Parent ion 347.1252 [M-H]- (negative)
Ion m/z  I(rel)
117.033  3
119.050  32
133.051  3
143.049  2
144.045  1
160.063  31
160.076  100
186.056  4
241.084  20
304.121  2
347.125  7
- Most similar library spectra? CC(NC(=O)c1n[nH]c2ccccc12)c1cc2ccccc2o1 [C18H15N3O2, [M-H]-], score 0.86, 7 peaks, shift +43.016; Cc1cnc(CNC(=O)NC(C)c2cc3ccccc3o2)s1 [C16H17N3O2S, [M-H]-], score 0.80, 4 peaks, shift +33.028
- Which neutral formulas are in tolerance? C18H24N2OS2 (-1.5 ppm), C18H16N6O2 (-2.9 ppm), C12H26FO8P (-7.1 ppm), C15H19F3N2O4 (+8.0 ppm), C20H22ClFO2 (+9.3 ppm); 84 CHNOPSFCl formulas within 10 ppm
- Deduce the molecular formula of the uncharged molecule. C18H16N6O2
- Elucidated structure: c1(NC(=O)NC(C)c2cc3ccccc3o2)cnn(-c2ncccn2)c1
- Which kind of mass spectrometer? Bruker timsTOF Pro 2
- Collision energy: 20/40/60 eV combined
- CCS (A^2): 194.9
